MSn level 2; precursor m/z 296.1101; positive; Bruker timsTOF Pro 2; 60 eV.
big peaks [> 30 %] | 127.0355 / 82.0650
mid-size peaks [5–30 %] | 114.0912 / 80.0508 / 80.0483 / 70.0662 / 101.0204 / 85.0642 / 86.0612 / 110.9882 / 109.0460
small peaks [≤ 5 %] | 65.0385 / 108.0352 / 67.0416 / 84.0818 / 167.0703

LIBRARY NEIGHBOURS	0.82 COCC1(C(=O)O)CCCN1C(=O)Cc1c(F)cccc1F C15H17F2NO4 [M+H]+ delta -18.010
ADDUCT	[M+H-NH3]+
FORMULA	C15H18F2N2O3
FRAGMENTS	127.0355 C7H5F2+; 114.0912 C6H12NO+; 82.0650 C5H8N+
DIAGNOSTIC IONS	70.0662 = pyrrolinium (proline/pyrrolidine immonium)
SMILES	COCC1(C(N)=O)CCCN1C(=O)Cc1ccc(F)cc1F
NAME	1-[2-(2,4-difluorophenyl)acetyl]-2-(methoxymethyl)pyrrolidine-2-carboxamide
